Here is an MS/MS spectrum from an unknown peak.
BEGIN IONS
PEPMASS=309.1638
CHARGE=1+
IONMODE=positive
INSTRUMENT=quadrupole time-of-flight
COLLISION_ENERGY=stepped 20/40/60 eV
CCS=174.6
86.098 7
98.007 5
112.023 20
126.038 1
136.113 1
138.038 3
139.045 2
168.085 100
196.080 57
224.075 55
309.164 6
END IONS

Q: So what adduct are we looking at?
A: [M+H]+
Q: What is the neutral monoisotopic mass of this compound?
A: 308.1558
Q: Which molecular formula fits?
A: C16H24N2O2S
Q: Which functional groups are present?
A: amide; piperidine; thiazole
Q: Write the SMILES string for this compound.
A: CCC1CCc2c(sc(=O)n2CC(=O)N2CCCCC2)C1
